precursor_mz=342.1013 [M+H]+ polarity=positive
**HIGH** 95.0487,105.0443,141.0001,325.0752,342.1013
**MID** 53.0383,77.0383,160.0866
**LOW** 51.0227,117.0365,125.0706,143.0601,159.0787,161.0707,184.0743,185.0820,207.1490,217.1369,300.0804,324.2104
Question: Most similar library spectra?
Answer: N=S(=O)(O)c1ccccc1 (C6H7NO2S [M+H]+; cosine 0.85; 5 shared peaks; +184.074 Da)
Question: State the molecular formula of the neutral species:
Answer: C16H15N5O2S
Question: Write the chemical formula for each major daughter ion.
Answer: 325.0752 C16H13N4O2S+; 184.0743 C10H8N4+; 160.0866 C9H10N3+; 141.0001 C6H5O2S+; 77.0383 C6H5+
Question: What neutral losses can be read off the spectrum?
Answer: H3N (ammonia) to 325.0752
Question: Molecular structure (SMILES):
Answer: Cc1nc(NC(N)=NS(=O)(=O)c2ccccc2)nc2ccccc12
Question: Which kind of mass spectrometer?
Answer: Orbitrap ID-X
Question: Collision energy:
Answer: NCE 20/30/60 merged
